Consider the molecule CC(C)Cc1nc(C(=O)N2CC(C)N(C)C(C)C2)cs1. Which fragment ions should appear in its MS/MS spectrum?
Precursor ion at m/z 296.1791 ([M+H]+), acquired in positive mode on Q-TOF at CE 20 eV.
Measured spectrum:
#1 168.0485:7 <C8H10NOS+>
#2 225.1065:49 <C11H17N2OS+>
#3 227.1038:3
#4 239.1221:81 <C12H19N2OS+>
#5 241.1196:5
#6 265.1373:9 <C14H21N2OS+>
#7 278.1691:10 <C15H24N3S+>
#8 296.1798:100 <C15H26N3OS+>
